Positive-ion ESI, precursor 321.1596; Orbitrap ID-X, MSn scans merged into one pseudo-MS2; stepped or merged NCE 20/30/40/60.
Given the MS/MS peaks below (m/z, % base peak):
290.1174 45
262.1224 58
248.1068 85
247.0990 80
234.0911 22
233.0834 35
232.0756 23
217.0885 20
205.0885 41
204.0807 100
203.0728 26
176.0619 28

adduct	[M+H]+
candidate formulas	C12H21F5N2O2 (0.0 ppm), C20H20N2O2 (-0.5 ppm), C15H20F4N2O (+3.6 ppm); 19 CHNOPSFCl formulas within 5 ppm
formula	C20H20N2O2
precursor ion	C20H21N2O2+
fragments	248.1068 C17H14NO+; 247.0990 C17H13NO+; 204.0807 C15H10N+
smiles	COc1cccc(-c2[nH]c3ccccc3c2C2CCC(=O)N2C)c1
